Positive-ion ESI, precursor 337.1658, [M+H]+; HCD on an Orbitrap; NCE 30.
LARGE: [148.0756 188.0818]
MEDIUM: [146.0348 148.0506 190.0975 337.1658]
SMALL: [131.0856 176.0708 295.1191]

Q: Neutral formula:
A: C19H20N4O2
Q: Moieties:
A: amide, phenol, benzene ring, pyridine, pyrazole
Q: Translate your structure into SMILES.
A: CC(C)n1ncc2cc(C(=O)N3CCc4ccc(O)cc4C3)cnc21
